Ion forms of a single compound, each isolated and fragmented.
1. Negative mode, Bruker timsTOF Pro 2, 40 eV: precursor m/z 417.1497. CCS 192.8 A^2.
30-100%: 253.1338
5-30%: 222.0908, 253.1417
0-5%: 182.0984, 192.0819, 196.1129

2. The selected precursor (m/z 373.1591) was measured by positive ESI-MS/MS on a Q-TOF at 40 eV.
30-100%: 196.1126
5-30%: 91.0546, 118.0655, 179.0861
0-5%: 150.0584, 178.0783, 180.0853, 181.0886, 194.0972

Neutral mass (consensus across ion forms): 372.1515 from 417.1497 as [M+HCOO]-; 372.1518 from 373.1591 as [M+H]+
- Top-ranked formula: C20H24N2O3S
- Peak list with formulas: from the [M+H]+ precursor, 196.1126 C14H14N+; 179.0861 C14H11+; 118.0655 C8H8N+; 91.0546 C7H7+
- Structural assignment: CN(C(=O)CNc1ccccc1Cc1ccccc1)C1CCS(=O)(=O)C1
